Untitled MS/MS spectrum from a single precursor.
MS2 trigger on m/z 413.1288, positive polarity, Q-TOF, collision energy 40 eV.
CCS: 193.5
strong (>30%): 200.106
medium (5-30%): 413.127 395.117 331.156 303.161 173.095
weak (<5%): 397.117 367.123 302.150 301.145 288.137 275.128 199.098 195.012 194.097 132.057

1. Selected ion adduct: [M+H]+
2. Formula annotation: C20H20N4O4S
3. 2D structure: Cc1cc(C(=O)O)cc(S(=O)(=O)Nc2cccc(-c3nnc4n3CCC4)c2)c1C
